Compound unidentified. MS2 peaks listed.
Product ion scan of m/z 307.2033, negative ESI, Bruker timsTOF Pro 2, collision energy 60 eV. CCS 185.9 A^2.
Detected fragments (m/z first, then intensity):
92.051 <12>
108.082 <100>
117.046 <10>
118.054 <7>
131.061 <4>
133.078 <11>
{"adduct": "[M-H]-", "formula": "C17H28N2O3", "groups": "amide; alcohol", "smiles": "CCOC1CC(O)(CNC(=O)c2cc[nH]c2C(C)C)C1(C)C"}
